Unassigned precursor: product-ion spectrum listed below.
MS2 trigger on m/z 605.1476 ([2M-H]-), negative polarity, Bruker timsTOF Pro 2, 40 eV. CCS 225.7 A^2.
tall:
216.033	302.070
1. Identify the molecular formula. C12H17NO6S
2. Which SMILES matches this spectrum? COc1ccc(S(=O)(=O)NCC(C)C(=O)O)c(OC)c1
